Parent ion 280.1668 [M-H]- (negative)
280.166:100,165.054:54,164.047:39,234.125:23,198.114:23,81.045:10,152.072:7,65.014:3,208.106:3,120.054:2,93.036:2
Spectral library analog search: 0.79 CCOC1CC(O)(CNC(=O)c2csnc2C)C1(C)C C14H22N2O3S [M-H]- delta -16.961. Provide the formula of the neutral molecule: C14H23N3O3. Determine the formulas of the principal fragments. 234.125 C12H16N3O2-, 198.114 C10H16NO3-, 165.054 C9H9O3-, 164.047 C7H6N3O2-, 81.045 C4H5N2-. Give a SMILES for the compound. CCOC1CC(O)(CNC(=O)c2cnn(C)c2)C1(C)C. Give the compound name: N-[(3-ethoxy-1-hydroxy-2,2-dimethylcyclobutyl)methyl]-1-methyl-1H-pyrazole-4-carboxamide. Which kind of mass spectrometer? Bruker timsTOF Pro 2. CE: 20/40/60 eV combined. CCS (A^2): 168.6.
